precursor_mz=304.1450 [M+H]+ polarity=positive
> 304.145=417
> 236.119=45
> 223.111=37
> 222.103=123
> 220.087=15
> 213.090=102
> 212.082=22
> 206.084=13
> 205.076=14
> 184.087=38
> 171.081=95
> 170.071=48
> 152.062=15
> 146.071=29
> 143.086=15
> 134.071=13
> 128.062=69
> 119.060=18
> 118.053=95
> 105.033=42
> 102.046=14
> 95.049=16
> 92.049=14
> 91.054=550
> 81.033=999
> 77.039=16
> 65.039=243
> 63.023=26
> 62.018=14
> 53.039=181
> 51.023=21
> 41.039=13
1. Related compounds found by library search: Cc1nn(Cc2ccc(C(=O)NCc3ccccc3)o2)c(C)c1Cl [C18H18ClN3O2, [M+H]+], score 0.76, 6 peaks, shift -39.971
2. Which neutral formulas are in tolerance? C11H19ClFN7 (+0.9 ppm), C19H17N3O (+1.9 ppm), C17H22NO2P (-3.6 ppm), C9H18FN9S (-4.2 ppm); 15 CHNOPSFCl formulas within 5 ppm
3. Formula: C19H17N3O
4. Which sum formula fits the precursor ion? C19H18N3O+
5. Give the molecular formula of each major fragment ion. 91.054 C7H7+; 81.033 C5H5O+; 65.039 C5H5+
6. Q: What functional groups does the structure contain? benzene ring; furan; imidazole
7. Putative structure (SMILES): c1cccc2c1nc(NCc1ccco1)n2Cc1ccccc1
8. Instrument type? Orbitrap ID-X, MSn scans merged into one pseudo-MS2
9. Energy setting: merged NCE 20/30/40/60
